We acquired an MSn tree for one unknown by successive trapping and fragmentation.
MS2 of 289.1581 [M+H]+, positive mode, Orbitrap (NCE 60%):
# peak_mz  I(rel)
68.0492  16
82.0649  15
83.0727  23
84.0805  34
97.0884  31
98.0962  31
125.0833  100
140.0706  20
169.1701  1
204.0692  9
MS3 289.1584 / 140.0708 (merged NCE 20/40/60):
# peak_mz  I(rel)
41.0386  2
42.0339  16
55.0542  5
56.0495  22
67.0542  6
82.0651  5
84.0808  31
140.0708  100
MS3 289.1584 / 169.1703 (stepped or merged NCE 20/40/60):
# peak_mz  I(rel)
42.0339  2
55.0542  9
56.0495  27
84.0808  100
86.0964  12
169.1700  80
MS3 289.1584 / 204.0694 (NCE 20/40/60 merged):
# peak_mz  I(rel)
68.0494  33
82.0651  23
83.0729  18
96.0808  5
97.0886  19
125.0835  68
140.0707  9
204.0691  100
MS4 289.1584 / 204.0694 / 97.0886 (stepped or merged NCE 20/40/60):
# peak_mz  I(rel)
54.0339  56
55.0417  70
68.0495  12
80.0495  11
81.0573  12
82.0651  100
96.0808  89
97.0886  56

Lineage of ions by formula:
C13H25N2O3S+, minus C3H4O3S gives C10H21N2+
C13H25N2O3S+, minus C5H11N gives C8H14NO3S+, minus C2H3O3S gives C6H11N+
formula	C13H24N2O3S
smiles	CS(=O)(=O)CC(=O)N1CCCC1CN1CCCCC1
